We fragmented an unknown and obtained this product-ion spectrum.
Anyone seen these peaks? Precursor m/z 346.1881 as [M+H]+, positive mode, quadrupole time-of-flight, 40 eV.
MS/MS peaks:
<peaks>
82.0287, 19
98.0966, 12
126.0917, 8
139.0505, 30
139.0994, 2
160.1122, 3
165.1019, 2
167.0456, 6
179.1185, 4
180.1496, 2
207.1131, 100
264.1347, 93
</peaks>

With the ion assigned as [M+H]+, the free molecule has mass 346.1881 - 1.0073 = 345.1808.
How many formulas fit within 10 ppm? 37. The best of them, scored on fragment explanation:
C17H23N5O3 +2.1 ppm, 100%
C12H24ClN9O +4.6 ppm, 100%
C11H24N9O2P +5.1 ppm, 100%
C10H28N5O6P +9.0 ppm, 75%
C15H22F3N5O +9.2 ppm, 98%
Candidate C17H23N5O3 preferred (+2.1 ppm, RDBE 9); candidates such as C12H24ClN9O achieve the same coverage only with more heteroatom kinds.
Fragments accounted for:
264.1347 C13H18N3O3+, loss of C4H6N2
167.0456 C7H7N2O3+, loss of C10H17N3
139.0505 C6H7N2O2+, loss of C11H17N3O
126.0917 C7H12NO+, loss of C10H12N4O2
98.0966 C6H12N+, loss of C11H12N4O3
82.0287 C4H4NO+, loss of C13H20N4O2
These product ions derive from Cc1cnn(CC2CCCCN2C(=O)Cn2ccc(=O)n(C)c2=O)c1, molecular formula C17H23N5O3.
